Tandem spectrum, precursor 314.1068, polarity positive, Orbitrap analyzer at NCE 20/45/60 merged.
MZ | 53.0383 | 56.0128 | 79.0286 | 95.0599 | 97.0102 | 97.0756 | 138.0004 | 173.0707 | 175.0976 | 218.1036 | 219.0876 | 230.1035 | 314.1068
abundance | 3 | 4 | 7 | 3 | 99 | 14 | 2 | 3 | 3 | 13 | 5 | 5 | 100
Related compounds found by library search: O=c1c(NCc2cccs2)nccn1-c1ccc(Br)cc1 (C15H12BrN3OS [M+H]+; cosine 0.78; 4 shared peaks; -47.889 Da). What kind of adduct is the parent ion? [M+H]+. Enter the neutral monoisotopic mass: 313.0997. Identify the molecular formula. C15H15N5OS. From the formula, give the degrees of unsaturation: 11. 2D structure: Cc1cc(C)n(-c2ccc(C(=O)NCc3cccs3)nn2)n1.
